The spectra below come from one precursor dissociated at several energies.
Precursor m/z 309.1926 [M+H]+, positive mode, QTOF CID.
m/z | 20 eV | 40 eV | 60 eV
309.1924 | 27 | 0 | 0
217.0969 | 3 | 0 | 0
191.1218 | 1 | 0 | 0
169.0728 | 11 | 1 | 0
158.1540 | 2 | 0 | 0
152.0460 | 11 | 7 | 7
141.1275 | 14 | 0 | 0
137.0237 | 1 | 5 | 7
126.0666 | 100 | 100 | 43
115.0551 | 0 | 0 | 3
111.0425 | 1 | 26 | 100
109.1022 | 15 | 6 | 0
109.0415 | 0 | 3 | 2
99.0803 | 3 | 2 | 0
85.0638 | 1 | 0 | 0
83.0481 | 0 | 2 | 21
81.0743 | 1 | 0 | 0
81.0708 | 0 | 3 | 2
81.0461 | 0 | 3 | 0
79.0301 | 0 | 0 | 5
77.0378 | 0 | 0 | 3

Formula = C15H24N4O3
Name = 3-(2,2-diethyl-3-methoxycyclobutyl)-1-(5-methoxypyrimidin-4-yl)urea
Smiles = CCC1(CC)C(NC(=O)Nc2ncncc2OC)CC1OC
